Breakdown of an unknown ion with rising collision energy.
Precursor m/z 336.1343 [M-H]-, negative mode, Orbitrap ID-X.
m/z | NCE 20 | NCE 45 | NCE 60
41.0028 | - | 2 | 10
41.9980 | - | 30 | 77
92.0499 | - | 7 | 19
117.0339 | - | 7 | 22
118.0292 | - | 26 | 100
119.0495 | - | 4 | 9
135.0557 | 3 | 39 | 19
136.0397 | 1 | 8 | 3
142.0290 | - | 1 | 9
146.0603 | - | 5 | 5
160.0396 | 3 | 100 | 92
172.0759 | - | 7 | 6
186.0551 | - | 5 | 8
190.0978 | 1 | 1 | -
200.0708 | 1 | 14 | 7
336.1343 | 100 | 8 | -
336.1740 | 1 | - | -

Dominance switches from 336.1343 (C19H18N3O3-) to 118.0292 (C7H4NO-) across the collision energy range.
Question: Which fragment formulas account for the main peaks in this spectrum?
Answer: 200.0708 C12H10NO2-, 160.0396 C9H6NO2-, 135.0557 C7H7N2O-, 118.0292 C7H4NO-, 117.0339 C8H5O-, 92.0499 C6H6N-, 41.9980 CNO-
Question: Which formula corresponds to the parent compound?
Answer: C19H19N3O3
Question: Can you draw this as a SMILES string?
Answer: Cc1ccc(C(=O)NCCCNc2cc(=O)oc3ccccc23)cn1
